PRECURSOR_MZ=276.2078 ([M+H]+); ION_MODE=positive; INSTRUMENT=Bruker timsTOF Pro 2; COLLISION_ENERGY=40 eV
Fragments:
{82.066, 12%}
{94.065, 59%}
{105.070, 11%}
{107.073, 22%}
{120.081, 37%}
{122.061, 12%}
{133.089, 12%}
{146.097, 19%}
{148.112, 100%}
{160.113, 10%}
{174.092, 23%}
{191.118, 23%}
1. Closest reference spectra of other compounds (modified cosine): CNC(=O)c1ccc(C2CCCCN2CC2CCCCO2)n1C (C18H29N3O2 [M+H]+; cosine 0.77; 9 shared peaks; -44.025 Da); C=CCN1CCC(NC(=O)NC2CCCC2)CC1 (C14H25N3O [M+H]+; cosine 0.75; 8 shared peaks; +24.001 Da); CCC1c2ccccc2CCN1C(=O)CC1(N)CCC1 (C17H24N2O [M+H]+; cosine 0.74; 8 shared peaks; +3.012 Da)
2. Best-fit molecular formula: C16H25N3O
3. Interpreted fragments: 148.112 C10H14N+, 120.081 C8H10N+, 94.065 C6H8N+
4. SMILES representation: CNC(=O)c1ccc(C2CCCCN2CC2CC2)n1C
